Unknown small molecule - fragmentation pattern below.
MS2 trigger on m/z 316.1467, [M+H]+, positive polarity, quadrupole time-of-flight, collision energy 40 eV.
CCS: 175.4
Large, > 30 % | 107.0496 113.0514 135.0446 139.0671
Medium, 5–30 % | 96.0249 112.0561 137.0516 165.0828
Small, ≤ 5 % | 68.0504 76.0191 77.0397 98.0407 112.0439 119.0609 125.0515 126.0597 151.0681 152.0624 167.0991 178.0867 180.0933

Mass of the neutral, [M+H]+ basis: 316.1467 - 1.0073 = 315.1394 Da
36 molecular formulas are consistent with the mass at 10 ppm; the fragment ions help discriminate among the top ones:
C14H19F2N3O3 -0.1 ppm, 97%
C17H18FN3O2 +3.5 ppm, 97%
C14H22FN3O2S -7.1 ppm, 97%
C10H15F2N9O +8.4 ppm, 69%
Fragment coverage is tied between C17H18FN3O2 and C14H19F2N3O3; the assignment is C17H18FN3O2 (+3.5 ppm, RDBE 10).
Identify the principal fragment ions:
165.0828 C9H10FN2+, loss of C8H9NO2
139.0671 C7H8FN2+, loss of C10H11NO2
135.0446 C8H7O2+, loss of C9H12FN3
113.0514 C5H6FN2+, loss of C12H13NO2
107.0496 C7H7O+, loss of C10H12FN3O
Suggested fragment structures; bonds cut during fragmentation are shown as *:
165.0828 *CCN(CC*)c1ncccc1F
135.0446 *Cc1ccc(C(=O)O)cc1
113.0514 *N(*)c1ncccc1F
107.0496 *C(=O)c1ccc(*)cc1
Final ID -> O=C(O)c1ccc(CN2CCN(c3ncccc3F)CC2)cc1 | C17H18FN3O2
